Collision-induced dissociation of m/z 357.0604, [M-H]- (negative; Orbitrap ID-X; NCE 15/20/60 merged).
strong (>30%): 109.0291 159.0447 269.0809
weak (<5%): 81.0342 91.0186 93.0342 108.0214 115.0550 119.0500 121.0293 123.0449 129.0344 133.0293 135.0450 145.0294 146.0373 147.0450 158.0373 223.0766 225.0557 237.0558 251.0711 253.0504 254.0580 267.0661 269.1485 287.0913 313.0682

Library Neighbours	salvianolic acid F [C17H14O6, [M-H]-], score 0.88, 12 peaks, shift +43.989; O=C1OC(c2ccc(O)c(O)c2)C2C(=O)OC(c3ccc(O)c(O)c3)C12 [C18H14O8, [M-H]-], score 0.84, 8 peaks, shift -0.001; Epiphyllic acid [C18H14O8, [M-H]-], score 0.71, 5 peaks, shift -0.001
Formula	C18H14O8
Fragments	269.0809 C16H13O4-; 159.0447 C10H7O2-; 158.0373 C10H6O2-; 147.0450 C9H7O2-; 145.0294 C9H5O2-; 109.0291 C6H5O2-; 108.0214 C6H4O2-
Rdbe	12
Class	Phenylpropanoids and polyketides / Stilbenes
Smiles	O=C(O)C=Cc1ccc(O)c(O)c1C(=Cc1ccc(O)c(O)c1)C(=O)O
